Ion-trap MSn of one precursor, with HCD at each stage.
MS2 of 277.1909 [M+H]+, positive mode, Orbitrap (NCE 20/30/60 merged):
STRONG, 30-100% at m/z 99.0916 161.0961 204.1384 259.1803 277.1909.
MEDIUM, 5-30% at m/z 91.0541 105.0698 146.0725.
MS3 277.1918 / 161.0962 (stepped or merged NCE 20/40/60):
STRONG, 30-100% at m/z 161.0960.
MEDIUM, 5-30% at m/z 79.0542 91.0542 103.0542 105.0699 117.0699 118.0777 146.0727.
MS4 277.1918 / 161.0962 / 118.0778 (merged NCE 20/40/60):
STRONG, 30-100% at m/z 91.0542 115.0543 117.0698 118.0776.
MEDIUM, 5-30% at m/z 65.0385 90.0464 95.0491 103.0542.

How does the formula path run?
C16H25N2O2+, minus C5H12N2O gives C11H13O+, minus C2H3O gives C9H10+
formula: C16H24N2O2
smiles: CC(C)(C)c1ccc(C(=O)N2CCNCC(O)C2)cc1
